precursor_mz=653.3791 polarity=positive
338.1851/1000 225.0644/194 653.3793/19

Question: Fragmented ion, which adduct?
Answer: [2M+Na]+
Question: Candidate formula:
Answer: C18H25N3O2
Question: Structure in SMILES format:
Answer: CCC1CCCCN1C(=O)NC1CCN(c2ccccc2)C1=O
Question: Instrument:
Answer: Bruker timsTOF Pro 2
Question: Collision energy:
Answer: stepped 20/40/60 eV
Question: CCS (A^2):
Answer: 254.8
